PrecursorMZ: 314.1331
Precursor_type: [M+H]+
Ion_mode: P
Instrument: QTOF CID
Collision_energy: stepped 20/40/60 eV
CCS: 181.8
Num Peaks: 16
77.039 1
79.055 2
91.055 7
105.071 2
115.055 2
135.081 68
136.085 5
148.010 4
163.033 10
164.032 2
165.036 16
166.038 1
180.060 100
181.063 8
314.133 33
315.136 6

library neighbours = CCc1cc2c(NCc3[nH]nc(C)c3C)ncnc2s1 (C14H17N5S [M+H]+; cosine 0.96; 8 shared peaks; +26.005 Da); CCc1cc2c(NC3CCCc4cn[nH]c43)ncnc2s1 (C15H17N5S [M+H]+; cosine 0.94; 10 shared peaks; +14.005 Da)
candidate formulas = C17H19N3OS (+3.0 ppm), C10H16FN9S (+7.9 ppm), C10H20FN3O7 (-8.6 ppm); 33 CHNOPSFCl formulas within 10 ppm
formula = C17H19N3OS
fragments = 180.060 C8H10N3S+, 163.033 C8H7N2S+, 135.081 C9H11O+
name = 4-[({6-ethylthieno[2,3-d]pyrimidin-4-yl}amino)methyl]-2,6-dimethylphenol
smiles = c1(CC)cc2c(NCc3cc(C)c(O)c(C)c3)ncnc2s1
